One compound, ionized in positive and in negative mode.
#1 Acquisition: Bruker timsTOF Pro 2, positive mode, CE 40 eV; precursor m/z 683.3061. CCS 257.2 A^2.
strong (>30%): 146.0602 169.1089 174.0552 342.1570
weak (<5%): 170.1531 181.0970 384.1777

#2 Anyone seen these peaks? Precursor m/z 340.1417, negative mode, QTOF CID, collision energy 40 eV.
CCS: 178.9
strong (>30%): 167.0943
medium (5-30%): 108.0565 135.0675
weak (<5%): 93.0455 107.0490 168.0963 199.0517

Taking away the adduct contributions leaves 341.1494 from 683.3061 as [2M+H]+; 341.1490 from 340.1417 as [M-H]-.
{"formula": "C17H19N5O3", "fragments": "from the [2M+H]+ precursor, 342.1570 C17H20N5O3+; 181.0970 C9H13N2O2+; 174.0552 C10H8NO2+; 169.1089 C7H13N4O+; 146.0602 C9H8NO+", "smiles": "c1cccc2c1CN(CC(=O)N1CC(OC)C(c3c[nH]nn3)C1)C2=O"}
